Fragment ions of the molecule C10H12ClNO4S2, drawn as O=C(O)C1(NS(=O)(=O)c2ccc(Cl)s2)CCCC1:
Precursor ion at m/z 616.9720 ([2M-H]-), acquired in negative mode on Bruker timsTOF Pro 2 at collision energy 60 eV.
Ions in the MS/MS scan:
159.953 512 C4H2NO2S2-
180.919 194 C4H2ClO2S2-
195.930 999 C4H3ClNO2S2-
Ion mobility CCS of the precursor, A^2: 222.4
